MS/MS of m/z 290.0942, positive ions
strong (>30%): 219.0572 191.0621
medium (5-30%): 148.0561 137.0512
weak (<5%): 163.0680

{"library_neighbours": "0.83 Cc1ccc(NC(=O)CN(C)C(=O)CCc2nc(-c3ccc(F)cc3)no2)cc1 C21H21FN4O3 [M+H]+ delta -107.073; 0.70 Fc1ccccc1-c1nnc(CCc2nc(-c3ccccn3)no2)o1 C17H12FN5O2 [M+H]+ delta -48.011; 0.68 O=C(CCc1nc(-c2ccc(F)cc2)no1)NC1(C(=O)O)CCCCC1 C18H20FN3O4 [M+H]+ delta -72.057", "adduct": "[M+H-NH3]+", "neutral_mass": "306.1128", "formula": "C14H15FN4O3", "fragments": "219.0572 C11H8FN2O2+, 191.0621 C10H8FN2O+, 163.0680 C9H8FN2+, 137.0512 C7H6FN2+", "groups": "amide, benzene ring, aryl fluoride", "smiles": "CN(CC(N)=O)C(=O)CCc1nc(-c2ccc(F)cc2)no1", "instrument": "Bruker timsTOF Pro 2", "collision_energy": "20 eV", "ccs": "165.2"}
